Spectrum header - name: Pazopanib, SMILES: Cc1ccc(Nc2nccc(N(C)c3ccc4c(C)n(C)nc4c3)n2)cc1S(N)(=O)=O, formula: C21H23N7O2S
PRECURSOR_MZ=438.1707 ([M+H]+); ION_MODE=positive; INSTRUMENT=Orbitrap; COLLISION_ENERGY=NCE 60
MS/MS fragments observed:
mz RelativeIntensity assignment
56.0492 43
174.1021 22 C10H12N3+
184.0867 34 C11H10N3+
300.1257 26
301.1334 22
302.1404 33
313.1396 26
327.1352 76
328.1548 31
341.1507 100 C20H17N6+
342.1586 70 C20H18N6+
357.1822 91 C21H21N6+
